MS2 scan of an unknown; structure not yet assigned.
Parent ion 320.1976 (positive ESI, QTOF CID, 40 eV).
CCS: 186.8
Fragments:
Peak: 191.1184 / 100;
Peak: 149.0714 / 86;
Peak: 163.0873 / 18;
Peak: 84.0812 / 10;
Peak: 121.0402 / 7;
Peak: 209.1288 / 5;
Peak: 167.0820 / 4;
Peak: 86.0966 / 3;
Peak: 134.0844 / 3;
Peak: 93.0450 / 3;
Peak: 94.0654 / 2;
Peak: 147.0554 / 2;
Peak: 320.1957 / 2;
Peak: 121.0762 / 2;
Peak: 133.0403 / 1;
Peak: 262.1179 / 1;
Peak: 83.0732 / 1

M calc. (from [M+H]+): 320.1976 - 1.0073 = 319.1903 Da
17 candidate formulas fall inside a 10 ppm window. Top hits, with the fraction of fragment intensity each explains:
C17H25N3O3 +2.3 ppm, 100%
C11H26N7O2P +5.5 ppm, 14%
C10H22FN9O2 +7.1 ppm, 54%
Formula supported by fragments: C17H25N3O3, +2.3 ppm, RDBE 7.
Interpreting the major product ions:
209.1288 C11H17N2O2+, loss of C6H9NO
191.1184 C11H15N2O+, loss of C6H11NO2
163.0873 C9H11N2O+, loss of C8H15NO2
149.0714 C8H9N2O+, loss of C9H17NO2
84.0812 C5H10N+, loss of C12H16N2O3
For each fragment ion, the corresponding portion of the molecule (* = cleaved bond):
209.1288 *OC(=O)c1ccc(N(CC)CCC)nc1
191.1184 *C(=O)c1ccc(N(CC)CCC)nc1
149.0714 *C(=O)c1ccc(N(*)CC)nc1
84.0812 *N(CC)CCC
What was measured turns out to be CCCN(CC)c1ccc(C(=O)OCC(=O)N2CCCC2)cn1, i.e. C17H25N3O3.
